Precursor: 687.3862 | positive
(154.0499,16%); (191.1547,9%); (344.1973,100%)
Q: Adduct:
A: [2M+H]+
Q: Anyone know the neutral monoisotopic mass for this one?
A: 343.1896
Q: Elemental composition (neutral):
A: C19H25N3O3
Q: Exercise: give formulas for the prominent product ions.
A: 344.1973 C19H26N3O3+; 191.1547 C12H19N2+; 154.0499 C7H8NO3+
Q: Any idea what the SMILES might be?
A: O=C(CCN1C(=O)CCC1=O)Nc1cccc(N2CCCCCC2)c1
Q: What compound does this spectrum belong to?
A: N-[3-(azepan-1-yl)phenyl]-3-(2,5-dioxopyrrolidin-1-yl)propanamide
Q: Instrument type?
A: Bruker timsTOF Pro 2
Q: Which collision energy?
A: 20/40/60 eV combined
Q: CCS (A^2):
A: 248.5
